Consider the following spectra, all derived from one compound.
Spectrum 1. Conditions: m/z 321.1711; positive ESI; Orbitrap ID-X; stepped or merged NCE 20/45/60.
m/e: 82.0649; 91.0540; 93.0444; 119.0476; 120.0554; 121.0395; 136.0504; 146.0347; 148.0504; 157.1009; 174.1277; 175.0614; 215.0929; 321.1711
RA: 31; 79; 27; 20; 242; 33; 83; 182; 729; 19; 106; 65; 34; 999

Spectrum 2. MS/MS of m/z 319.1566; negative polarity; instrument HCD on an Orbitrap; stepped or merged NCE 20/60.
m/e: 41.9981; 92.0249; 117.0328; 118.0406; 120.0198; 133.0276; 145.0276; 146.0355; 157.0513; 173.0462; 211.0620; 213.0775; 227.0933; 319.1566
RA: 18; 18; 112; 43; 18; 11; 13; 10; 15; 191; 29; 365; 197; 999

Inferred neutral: 320.1638 from 321.1711 as [M+H]+, 320.1639 from 319.1566 as [M-H]-
1. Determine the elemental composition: C19H20N4O
2. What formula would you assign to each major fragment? from the [M+H]+ precursor, 174.1277 C12H16N+, 148.0504 C7H6N3O+, 146.0347 C7H4N3O+, 120.0554 C6H6N3+, 91.0540 C7H7+
3. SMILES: CC1CN(C(=O)c2cnc3nc[nH]c3c2)CCC1c1ccccc1
